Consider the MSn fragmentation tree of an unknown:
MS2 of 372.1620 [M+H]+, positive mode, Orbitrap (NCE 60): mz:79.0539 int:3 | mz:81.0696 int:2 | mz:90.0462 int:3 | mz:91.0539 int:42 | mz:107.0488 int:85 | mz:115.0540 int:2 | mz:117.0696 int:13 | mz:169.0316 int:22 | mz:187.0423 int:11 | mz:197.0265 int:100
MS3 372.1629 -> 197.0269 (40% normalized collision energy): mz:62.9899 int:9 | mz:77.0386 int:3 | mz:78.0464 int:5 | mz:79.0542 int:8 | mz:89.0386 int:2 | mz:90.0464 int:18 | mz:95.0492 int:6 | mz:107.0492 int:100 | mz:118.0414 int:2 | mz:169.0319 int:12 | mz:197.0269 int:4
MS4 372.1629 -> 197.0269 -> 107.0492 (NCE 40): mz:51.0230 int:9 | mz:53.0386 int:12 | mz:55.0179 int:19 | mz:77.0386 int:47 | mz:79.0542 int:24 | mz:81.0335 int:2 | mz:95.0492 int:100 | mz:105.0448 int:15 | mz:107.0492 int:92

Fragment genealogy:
C21H26NO3S+ -(C12H17N)-> C9H9O3S+ -(C2H2O2S)-> C7H7O+
- Neutral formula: C21H25NO3S
- Inferred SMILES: Cc1ccc(S(C)(=O)=O)cc1C(=O)N1CCCCC1Cc1ccccc1
